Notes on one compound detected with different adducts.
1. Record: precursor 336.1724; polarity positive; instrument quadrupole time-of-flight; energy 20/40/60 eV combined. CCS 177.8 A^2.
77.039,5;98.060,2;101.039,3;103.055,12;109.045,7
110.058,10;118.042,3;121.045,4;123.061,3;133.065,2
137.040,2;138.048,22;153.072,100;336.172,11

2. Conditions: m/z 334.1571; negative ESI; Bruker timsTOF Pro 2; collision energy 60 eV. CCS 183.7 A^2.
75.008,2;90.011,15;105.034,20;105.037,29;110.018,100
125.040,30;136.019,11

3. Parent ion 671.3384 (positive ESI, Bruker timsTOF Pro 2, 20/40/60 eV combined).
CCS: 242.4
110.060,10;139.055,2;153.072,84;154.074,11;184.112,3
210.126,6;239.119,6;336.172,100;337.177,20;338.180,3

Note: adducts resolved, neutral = 335.1651 from 336.1724 as [M+H]+; 335.1644 from 334.1571 as [M-H]-; 335.1656 from 671.3384 as [2M+H]+.
1. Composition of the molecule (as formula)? C17H22FN3O3
2. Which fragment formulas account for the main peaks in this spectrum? from the [2M+H]+ precursor, 336.172 C17H23FN3O3+; 239.119 C12H16FN2O2+; 153.072 C9H10FO+; 110.060 C6H8NO+
3. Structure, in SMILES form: COc1ccc(C(C)NC(=O)N(C)Cc2c(C)noc2C)cc1F
